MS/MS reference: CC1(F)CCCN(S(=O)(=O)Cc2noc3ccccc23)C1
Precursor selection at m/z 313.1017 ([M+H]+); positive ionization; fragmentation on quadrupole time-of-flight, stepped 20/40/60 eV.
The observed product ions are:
Peak m/z;Intensity
77.039;0.21
82.065;0.44
97.088;1.00
102.034;0.18
104.050;0.16
110.097;0.19
132.045;0.60
229.134;0.58
CCS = 186.6
